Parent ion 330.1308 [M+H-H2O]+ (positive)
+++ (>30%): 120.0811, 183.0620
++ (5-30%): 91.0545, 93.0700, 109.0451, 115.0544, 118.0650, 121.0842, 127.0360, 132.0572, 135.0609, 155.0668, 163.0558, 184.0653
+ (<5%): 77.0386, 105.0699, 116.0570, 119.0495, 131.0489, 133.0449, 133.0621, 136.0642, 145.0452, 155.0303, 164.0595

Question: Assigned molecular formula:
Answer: C19H19F2NO3
Question: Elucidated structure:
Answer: C(NC(=O)C1Cc2ccccc2OC1C(F)F)c1ccccc1CO
Question: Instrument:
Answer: Bruker timsTOF Pro 2
Question: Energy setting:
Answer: 40 eV
Question: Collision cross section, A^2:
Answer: 171.6
